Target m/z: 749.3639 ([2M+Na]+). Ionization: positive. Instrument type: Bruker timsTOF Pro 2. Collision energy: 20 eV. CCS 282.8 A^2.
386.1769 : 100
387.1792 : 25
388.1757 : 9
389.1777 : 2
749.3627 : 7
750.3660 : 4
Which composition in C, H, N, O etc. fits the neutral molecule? C20H29NO3S.
